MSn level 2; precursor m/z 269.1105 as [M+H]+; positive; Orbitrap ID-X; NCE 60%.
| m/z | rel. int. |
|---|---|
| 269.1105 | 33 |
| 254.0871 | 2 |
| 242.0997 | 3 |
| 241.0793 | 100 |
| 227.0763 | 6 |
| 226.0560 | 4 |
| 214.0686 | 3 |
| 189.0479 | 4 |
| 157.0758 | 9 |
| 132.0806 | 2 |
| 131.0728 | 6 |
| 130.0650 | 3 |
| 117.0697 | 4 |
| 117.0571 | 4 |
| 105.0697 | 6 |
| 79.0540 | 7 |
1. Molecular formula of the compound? C16H16N2S
2. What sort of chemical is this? Azoles / Imidazoles
3. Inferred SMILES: Cc1ccc(-c2cn3c4c(sc3n2)CCCC4)cc1
4. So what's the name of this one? Pifithrin-Beta
